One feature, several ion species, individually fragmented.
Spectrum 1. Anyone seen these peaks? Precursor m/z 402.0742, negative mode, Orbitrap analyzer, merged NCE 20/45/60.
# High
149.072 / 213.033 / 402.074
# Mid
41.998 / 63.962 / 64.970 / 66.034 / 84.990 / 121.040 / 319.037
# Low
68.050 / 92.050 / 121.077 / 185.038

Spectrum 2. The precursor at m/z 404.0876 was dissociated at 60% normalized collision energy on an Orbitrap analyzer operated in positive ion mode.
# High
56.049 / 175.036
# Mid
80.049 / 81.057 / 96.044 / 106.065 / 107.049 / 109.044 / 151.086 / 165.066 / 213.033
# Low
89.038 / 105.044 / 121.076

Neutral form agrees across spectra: 403.0815 from 402.0742 as [M-H]-; 403.0803 from 404.0876 as [M+H]+.
Molecular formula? C16H16F3N3O4S. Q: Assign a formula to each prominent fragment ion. from the [M+H]+ precursor, 175.036 C8H6F3O+, 151.086 C8H11N2O+, 81.057 C5H7N+, 80.049 C5H6N+, 56.049 C3H6N+. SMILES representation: O(c1ccc(CNS(=O)(=O)c2cc3n(c2)CCCNC3=O)cc1)C(F)(F)F. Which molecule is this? 1-OXO-N-{[4-(TRIFLUOROMETHOXY)PHENYL]METHYL}-1H,2H,3H,4H,5H-PYRROLO[1,2-A][1,4]DIAZEPINE-8-SULFONAMIDE.
